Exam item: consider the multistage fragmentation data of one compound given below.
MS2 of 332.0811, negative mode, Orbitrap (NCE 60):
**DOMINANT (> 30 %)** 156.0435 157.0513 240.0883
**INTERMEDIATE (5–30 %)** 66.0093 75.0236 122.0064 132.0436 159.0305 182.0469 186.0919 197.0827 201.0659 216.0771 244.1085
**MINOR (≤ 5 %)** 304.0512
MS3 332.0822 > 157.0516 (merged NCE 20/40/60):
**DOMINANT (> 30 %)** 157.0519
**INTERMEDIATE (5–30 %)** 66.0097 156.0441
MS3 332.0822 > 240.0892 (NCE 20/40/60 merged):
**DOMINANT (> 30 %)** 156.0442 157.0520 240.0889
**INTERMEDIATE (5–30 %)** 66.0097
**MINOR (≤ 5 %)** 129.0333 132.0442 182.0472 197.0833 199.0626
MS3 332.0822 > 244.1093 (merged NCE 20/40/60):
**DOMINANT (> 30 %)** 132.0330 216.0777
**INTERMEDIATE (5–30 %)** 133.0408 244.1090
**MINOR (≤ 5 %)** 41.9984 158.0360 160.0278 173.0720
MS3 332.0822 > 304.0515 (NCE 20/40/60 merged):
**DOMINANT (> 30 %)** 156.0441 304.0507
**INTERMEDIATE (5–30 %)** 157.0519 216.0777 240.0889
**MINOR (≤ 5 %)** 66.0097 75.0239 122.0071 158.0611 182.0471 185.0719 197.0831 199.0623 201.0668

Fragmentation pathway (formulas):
C14H14N5O3S- -(C6H9NO3S)-> C8H5N4-
C14H14N5O3S- -(C2H4O2S)-> C12H10N5O-
C14H14N5O3S- -(C2H4)-> C12H10N5O3S-
- What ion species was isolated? [M-H]-
- State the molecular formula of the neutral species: C14H15N5O3S
- Elucidated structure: CC1(NC(=O)c2ccc3c(c2)S(=O)(=O)Nc2ncnn2-3)CCC1
